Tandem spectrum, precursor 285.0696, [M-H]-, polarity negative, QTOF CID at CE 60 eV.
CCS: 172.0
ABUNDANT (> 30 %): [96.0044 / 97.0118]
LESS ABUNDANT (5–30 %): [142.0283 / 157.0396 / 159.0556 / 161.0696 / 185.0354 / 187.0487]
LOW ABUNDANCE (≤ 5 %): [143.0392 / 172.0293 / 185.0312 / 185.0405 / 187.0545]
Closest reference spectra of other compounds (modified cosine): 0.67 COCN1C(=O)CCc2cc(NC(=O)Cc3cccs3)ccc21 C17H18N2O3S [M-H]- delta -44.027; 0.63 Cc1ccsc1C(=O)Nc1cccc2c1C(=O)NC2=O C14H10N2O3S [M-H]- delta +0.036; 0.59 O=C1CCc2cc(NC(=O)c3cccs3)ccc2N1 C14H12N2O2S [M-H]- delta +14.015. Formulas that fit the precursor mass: C13H16FO4P (-0.5 ppm), C15H14N2O2S (-2.5 ppm), C16H15O3P (+3.5 ppm), C12H15ClF4O (+7.4 ppm), C10H11F5N2O2 (+9.8 ppm); 45 CHNOPSFCl formulas within 10 ppm. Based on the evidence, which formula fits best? C15H14N2O2S. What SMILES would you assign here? O=C(Cc1cccs1)Nc1ccc2c(c1)CCC(=O)N2.
